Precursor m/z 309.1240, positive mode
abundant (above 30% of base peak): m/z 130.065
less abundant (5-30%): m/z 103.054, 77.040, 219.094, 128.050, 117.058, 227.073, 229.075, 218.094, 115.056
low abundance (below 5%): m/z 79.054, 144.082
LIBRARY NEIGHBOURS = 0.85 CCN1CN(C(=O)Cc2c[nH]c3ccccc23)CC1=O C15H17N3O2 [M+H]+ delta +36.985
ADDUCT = [M+H]+
CANDIDATE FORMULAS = C18H16N2O3 (+2.0 ppm), C7H19ClF2N6O3 (-2.6 ppm), C16H18F2N2S (+2.8 ppm), C14H22ClFO4 (-7.6 ppm); 45 CHNOPSFCl formulas within 10 ppm
FORMULA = C18H16N2O3
PRECURSOR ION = C18H17N2O3+
FRAGMENTS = 130.065 C9H8N+, 103.054 C8H7+, 77.040 C6H5+
DIAGNOSTIC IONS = 130.065 = indolylmethyl (quinolinium); 77.040 = phenyl
SMILES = O=C(O)Cc1cccc(NC(=O)Cc2c[nH]c3ccccc23)c1
INSTRUMENT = Bruker timsTOF Pro 2
COLLISION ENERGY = 60 eV
CCS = 173.3
